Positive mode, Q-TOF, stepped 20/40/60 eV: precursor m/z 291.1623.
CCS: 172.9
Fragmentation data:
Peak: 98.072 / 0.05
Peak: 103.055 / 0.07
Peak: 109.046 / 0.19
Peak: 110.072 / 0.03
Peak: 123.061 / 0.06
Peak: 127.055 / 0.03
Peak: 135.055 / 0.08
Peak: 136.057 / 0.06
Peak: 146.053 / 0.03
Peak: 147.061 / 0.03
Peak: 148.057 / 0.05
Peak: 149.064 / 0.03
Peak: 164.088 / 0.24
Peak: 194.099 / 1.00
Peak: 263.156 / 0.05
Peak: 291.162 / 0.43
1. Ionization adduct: [M+H]+
2. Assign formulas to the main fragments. 194.099 C11H13FNO+; 164.088 C10H11FN+; 109.046 C7H6F+
3. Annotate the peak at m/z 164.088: C10H11FN+
4. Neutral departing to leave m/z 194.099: C4H7N3
5. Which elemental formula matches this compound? C15H19FN4O
6. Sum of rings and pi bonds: 8
7. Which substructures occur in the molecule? tertiary amine, benzene ring, morpholine, aryl fluoride
8. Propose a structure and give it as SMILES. C(c1cnnn1CC)N1CCOC(c2cccc(F)c2)C1
